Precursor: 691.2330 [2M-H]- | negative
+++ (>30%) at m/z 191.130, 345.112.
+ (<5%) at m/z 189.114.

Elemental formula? C17H19ClN4O2. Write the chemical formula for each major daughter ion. 191.130 C10H15N4-. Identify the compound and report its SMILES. O=C(c1ccc(O)c(Cl)c1)N1CCC(c2n[nH]c(C3CC3)n2)CC1. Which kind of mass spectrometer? Bruker timsTOF Pro 2. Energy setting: 60 eV. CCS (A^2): 263.7.
